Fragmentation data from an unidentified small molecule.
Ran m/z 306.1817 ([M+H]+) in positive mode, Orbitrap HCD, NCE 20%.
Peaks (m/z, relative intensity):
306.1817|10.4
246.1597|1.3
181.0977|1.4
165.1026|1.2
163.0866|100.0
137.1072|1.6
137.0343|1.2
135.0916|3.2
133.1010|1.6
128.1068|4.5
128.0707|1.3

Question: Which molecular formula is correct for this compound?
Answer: C16H23N3O3
Question: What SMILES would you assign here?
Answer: CCn1cc(C(=O)N2CCCCC2CC(=O)O)c(C2CC2)n1
